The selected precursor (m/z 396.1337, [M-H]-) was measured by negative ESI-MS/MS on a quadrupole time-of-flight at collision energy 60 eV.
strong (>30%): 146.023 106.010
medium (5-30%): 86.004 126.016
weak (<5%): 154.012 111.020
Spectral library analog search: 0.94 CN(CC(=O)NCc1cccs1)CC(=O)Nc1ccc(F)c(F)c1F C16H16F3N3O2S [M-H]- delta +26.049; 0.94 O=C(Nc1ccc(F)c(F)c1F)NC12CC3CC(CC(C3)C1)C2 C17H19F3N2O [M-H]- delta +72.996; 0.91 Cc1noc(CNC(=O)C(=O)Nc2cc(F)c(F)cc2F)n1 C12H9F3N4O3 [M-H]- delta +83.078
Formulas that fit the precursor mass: C19H19F4N3O2 (-0.9 ppm), C21H29Cl2NS (+3.0 ppm), C11H27Cl2F2N7S (+4.0 ppm), C22H24ClN3S (+7.6 ppm); 126 CHNOPSFCl formulas within 10 ppm
Write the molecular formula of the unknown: C19H19F4N3O2
Chemical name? N-[2-(4-fluorophenyl)ethyl]-2-[methyl({[(2,3,4-trifluorophenyl)carbamoyl]methyl})amino]acetamide
Give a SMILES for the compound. CN(CC(=O)NCCc1ccc(F)cc1)CC(=O)Nc1ccc(F)c(F)c1F
